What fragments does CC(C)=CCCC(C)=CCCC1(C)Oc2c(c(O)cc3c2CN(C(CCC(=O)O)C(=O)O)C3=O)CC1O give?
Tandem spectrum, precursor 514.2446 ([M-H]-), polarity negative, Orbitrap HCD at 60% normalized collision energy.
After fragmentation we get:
<pre>
(190.050 100) [C10H8NO3-]
(258.076 74) [C14H12NO4-]
(176.035 49) [C9H6NO3-]
(216.066 32) [C12H10NO3-]
(188.035 31) [C10H6NO3-]
(245.068 21)
(230.081 19) [C13H12NO3-]
(244.060 16) [C13H10NO4-]
(256.060 15) [C14H10NO4-]
(218.081 14) [C12H12NO3-]
(228.066 13) [C13H10NO3-]
(232.097 13) [C13H14NO3-]
(276.086 12) [C14H14NO5-]
(202.050 12) [C11H8NO3-]
(204.066 12) [C11H10NO3-]
(146.061 12) [C9H8NO-]
(147.045 10) [C9H7O2-]
(162.019 10) [C8H4NO3-]
(108.021 10) [C6H4O2-]
(174.019 9) [C9H4NO3-]
</pre>
